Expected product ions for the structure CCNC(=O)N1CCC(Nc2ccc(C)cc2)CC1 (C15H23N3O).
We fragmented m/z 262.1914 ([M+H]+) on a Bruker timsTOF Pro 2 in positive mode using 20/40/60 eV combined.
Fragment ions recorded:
84.082:64 91.055:10 110.061:8 117.058:3 118.066:21 130.066:4 131.074:5 132.082:18 133.089:16 146.098:11 155.119:50 172.113:6 188.108:5 189.103:100 217.134:28 262.192:18
